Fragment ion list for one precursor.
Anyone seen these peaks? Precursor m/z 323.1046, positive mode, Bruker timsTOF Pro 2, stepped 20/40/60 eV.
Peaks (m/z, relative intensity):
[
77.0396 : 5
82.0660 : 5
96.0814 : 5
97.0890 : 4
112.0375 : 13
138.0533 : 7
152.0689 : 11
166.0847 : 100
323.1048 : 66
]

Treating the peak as [M+H]+ leaves a neutral of 323.1046 - 1.0073 = 322.0973 Da.
Only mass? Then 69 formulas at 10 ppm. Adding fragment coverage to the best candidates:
C12H16F2N2O6 -1.0 ppm, 100%
C11H11F5N6 +2.4 ppm, 100%
C13H17F3N2O2S +3.2 ppm, 100%
Explained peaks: C13H17F3N2O2S ties C11H11F5N6. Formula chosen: C13H17F3N2O2S (+3.2 ppm, RDBE 5).
Working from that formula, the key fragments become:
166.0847 C7H11F3N+, loss of C6H7NO2S
152.0689 C6H9F3N+, loss of C7H9NO2S
138.0533 C5H7F3N+, loss of C8H11NO2S
112.0375 C3H5F3N+, loss of C10H13NO2S
97.0890 C6H11N+, loss of C7H7F3NO2S
96.0814 C6H10N+, loss of C7H8F3NO2S
82.0660 C5H8N+, loss of C8H10F3NO2S
The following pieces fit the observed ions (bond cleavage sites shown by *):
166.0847 *C1CCC(C(F)(F)F)N(C)C1
112.0375 *C(N(*)C)C(F)(F)F
97.0890 *C1CCC(*)N(C)C1
96.0814 *C1CCC(*)N(C)C1
Formula C13H17F3N2O2S - structure CN1CC(NS(=O)(=O)c2ccccc2)CCC1C(F)(F)F.
